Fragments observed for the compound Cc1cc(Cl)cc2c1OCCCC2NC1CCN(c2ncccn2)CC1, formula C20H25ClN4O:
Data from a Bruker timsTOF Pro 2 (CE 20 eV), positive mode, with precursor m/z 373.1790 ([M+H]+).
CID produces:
Dominant (over 30%) at m/z 179.1300 195.0580.
Intermediate (5 to 30%) at m/z 162.1034 373.1792.
Collision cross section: 189.1
